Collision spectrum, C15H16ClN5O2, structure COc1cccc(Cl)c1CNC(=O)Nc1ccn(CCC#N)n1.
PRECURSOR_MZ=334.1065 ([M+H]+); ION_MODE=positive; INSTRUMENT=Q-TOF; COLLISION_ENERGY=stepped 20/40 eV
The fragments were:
DOMINANT (30-100%): 155.0275,156.0285
INTERMEDIATE (5-30%): 87.0147,98.9881
Ion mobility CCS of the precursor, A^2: 250.6
